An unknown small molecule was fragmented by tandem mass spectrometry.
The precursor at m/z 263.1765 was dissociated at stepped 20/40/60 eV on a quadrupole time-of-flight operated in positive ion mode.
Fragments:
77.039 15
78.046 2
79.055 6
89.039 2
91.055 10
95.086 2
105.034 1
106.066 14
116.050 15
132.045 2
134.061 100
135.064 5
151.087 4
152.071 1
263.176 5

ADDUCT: [M+H]+
FORMULA: C15H22N2O2
SMILES: CNc1ccccc1C(=O)NC1CCOC(C)(C)C1
